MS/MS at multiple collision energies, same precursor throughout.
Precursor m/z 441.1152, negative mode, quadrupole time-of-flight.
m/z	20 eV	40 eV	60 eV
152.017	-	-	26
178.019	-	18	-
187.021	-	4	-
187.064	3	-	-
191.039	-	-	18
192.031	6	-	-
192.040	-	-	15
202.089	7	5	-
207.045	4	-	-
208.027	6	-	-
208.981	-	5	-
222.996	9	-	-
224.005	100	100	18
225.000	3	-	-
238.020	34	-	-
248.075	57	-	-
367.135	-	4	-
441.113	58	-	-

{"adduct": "[M-H]-", "formula": "C22H23ClN4O2S", "smiles": "COc1ccc(C(NC(=O)CSc2nnc(-c3ccc(Cl)cc3)n2C)C2CC2)cc1"}
